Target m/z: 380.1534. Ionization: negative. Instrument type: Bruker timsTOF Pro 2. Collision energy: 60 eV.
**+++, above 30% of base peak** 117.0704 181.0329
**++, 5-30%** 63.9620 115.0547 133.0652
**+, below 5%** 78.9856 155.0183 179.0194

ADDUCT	[M+HCOO]-
FORMULA	C18H25NO3S
RDBE	7
SMILES	CC1CCCC(NC(=O)C2CCS(=O)(=O)c3ccccc32)C1C
